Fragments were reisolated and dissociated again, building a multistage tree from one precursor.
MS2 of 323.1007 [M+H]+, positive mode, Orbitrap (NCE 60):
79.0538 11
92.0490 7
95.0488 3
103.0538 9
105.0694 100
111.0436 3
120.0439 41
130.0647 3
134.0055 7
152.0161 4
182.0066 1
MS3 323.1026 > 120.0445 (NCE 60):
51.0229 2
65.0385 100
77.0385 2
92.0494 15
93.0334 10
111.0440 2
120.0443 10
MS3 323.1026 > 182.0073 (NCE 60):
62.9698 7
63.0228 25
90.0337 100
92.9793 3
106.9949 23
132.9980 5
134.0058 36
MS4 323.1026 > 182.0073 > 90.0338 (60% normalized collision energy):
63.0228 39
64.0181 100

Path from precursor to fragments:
C16H17F2N2OS+ -(C9H11F2NS)-> C7H6NO+
C16H17F2N2OS+ -(C8H12FN)-> C8H5FNOS+ -(C2HFOS)-> C6H4N+
Which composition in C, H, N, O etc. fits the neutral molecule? C16H16F2N2OS. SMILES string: N(C(=S)NCCc1ccccc1)c1ccccc1OC(F)F.
